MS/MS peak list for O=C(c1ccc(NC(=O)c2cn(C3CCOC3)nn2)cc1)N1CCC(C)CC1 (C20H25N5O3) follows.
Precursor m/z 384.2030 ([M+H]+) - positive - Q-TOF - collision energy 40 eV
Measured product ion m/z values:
83.0866, 67;
120.0457, 461;
126.0923, 202;
130.0299, 542;
146.0246, 371;
159.0560, 207;
160.0396, 84;
166.0621, 120;
187.0510, 317;
201.1033, 156;
218.1415, 114;
229.0981, 446;
229.1344, 999;
231.1495, 80;
245.1296, 845;
257.0925, 471;
258.1605, 144;
285.0985, 107;
286.1555, 73;
384.2050, 90
CCS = 207.1
